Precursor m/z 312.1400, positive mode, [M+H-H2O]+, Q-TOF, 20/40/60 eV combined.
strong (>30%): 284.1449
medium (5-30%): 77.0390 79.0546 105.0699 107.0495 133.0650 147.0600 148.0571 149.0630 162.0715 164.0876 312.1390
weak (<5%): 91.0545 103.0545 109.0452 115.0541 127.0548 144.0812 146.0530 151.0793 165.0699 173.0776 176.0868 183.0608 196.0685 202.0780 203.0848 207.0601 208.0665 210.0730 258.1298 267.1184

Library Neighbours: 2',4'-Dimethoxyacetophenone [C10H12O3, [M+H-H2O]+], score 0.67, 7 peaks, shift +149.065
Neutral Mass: 329.1427
Formula: C19H20FNO3
Fragments: 284.1449 C18H19FNO+, 164.0876 C10H11FN+, 162.0715 C10H9FN+, 133.0650 C9H9O+, 107.0495 C7H7O+, 105.0699 C8H9+, 79.0546 C6H7+, 77.0390 C6H5+
Neutral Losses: CO (carbon monoxide) to 284.1449
Smiles: CC(Oc1cccc(CO)c1)C(=O)NC1(c2ccc(F)cc2)CC1
